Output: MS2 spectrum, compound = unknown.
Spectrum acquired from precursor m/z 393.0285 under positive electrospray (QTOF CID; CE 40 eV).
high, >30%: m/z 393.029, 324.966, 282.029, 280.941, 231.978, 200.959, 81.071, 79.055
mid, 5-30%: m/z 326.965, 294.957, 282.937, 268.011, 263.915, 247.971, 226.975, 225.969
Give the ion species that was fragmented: [M+H]+
Give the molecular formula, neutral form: C14H18BrFN2O3S
What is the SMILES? NS(=O)(=O)c1cc(F)c(N2CCOC3(CCCC3)C2)c(Br)c1
